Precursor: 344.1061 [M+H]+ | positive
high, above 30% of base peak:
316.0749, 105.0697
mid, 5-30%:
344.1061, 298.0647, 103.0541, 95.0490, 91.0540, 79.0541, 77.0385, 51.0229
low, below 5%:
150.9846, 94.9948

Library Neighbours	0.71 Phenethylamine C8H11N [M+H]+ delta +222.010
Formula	C17H17N3O3S
Fragments	316.0749 C15H14N3O3S+, 298.0647 C15H12N3O2S+, 105.0697 C8H9+
Diagnostic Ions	91.0540 = benzyl/tropylium, 77.0385 = phenyl
Rdbe	11
Smiles	O(CC)C(=O)c1sc(C)c2c(=O)n(CCc3ccccc3)nnc12
Name	ethyl 5-methyl-4-oxo-3-(2-phenylethyl)-3,4-dihydrothieno[3,4-d][1,2,3]triazine-7-carboxylate
Instrument	Orbitrap ID-X, MSn scans merged into one pseudo-MS2
Collision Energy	NCE 20/30/40/60 merged
